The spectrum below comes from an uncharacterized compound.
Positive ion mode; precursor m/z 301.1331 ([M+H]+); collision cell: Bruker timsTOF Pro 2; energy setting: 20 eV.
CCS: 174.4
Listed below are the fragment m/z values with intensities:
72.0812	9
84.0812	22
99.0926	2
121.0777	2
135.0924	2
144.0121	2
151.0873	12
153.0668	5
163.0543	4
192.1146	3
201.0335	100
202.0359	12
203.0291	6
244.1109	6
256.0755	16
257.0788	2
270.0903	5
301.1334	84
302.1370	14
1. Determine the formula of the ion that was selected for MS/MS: C12H21N4O3S+
2. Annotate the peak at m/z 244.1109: C10H18N3O2S+
3. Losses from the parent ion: CH5N (methylamine) to 270.0903, C2H7N (dimethylamine or ethylamine) to 256.0755
4. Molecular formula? C12H20N4O3S
5. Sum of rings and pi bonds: 5
6. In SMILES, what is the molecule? CNC(=O)c1cc(S(=O)(=O)N2CC(N(C)C)C2)cn1C
